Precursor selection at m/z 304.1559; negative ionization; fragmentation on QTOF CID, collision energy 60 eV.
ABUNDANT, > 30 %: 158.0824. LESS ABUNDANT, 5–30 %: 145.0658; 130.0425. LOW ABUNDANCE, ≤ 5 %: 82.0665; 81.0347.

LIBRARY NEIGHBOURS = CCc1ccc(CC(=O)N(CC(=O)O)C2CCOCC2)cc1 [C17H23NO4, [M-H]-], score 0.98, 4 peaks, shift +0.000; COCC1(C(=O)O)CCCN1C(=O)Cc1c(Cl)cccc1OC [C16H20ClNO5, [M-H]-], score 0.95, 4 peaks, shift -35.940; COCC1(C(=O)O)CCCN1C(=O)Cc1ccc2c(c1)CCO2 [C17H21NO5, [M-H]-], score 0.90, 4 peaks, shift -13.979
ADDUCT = [M-H]-
CANDIDATE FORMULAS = C17H23NO4 (+1.5 ppm), C12H24ClN5O2 (+4.3 ppm), C12H23F4NO3 (+5.8 ppm), C7H22ClF2N9 (-7.5 ppm), C15H22F3NO2 (+9.5 ppm); 18 CHNOPSFCl formulas within 10 ppm
FORMULA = C17H23NO4
GROUPS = carboxylic acid; amide; benzene ring
SMILES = Cc1ccc(C)c(CC(=O)N(CC(=O)O)C2CCOCC2)c1
